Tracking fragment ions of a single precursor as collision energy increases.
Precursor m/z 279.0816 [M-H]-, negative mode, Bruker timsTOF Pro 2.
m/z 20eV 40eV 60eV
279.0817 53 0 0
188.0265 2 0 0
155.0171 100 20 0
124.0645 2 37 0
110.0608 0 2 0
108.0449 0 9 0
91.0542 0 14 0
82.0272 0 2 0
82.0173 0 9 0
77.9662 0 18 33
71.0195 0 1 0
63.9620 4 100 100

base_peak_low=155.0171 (C7H7O2S-); base_peak_high=63.9620 (O2S-)
formula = C13H16N2O3S
smiles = CC(C)c1cc(NS(=O)(=O)Cc2ccccc2)no1
